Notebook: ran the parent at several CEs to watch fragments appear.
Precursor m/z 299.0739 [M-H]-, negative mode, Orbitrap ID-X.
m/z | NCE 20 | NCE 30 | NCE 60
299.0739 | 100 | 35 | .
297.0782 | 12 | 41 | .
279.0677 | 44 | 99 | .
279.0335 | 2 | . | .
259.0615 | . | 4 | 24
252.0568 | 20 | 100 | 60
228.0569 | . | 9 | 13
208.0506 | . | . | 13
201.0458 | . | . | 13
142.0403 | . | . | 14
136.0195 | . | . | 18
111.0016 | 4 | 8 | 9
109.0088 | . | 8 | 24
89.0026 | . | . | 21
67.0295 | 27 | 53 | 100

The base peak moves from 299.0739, C15H9F2N4O-, at the lowest energy to 67.0295, C3H3N2-, at the highest.
1. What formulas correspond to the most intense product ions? 279.0677 C15H8FN4O-, 259.0615 C15H7N4O-, 142.0403 C8H4N3-, 89.0026 C6HO-, 67.0295 C3H3N2-
2. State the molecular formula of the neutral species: C15H10F2N4O
3. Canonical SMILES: O=C(Nc1cc(F)ccc1F)c1ccc(-n2cccn2)nc1
